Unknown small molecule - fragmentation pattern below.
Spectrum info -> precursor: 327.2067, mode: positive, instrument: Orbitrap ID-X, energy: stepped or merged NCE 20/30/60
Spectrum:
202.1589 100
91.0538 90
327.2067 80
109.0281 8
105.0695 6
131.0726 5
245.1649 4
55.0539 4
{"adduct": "[M+H]+", "neutral_mass": "326.1994", "formula": "C20H26N2O2", "smiles": "CCCCCCc1ccc(C(C)=NNC(=O)c2ccoc2C)cc1"}
